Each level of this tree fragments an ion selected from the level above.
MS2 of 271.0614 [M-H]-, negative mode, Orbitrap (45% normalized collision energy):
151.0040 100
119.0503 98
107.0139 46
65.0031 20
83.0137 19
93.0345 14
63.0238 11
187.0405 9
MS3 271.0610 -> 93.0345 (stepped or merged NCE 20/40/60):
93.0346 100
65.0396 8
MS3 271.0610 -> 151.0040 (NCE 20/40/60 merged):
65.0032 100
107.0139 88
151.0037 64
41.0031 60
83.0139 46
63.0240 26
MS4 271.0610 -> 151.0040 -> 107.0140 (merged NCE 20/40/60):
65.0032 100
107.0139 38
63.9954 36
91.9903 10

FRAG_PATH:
C15H11O5- -(C9H6O4)-> C6H5O-
C15H11O5- -(C8H8O)-> C7H3O4- -(CO2)-> C6H3O2-
Write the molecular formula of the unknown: C15H12O5. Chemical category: Phenylpropanoids and polyketides > Linear 1,3-diarylpropanoids. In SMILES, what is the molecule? O=C(C=Cc1ccc(O)cc1)c1c(O)cc(O)cc1O. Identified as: naringenin chalcone.
